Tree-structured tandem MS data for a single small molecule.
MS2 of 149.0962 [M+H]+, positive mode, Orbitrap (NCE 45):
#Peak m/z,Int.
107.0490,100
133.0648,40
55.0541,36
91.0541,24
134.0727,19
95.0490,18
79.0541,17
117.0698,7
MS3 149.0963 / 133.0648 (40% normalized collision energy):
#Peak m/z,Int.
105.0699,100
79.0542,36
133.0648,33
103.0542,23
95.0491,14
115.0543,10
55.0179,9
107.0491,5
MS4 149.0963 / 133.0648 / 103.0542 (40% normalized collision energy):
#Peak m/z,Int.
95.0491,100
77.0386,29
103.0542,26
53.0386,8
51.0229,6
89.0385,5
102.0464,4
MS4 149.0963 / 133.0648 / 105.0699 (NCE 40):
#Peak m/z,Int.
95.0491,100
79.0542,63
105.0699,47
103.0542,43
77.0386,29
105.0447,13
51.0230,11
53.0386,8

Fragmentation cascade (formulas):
C10H13O+, minus CH4 gives C9H9O+, minus CH2O gives C8H7+
C10H13O+, minus CH4 gives C9H9O+, minus CO gives C8H9+
formula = C10H12O
class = Tropones
smiles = CC(C)c1cccc(=O)cc1
name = Nezukone
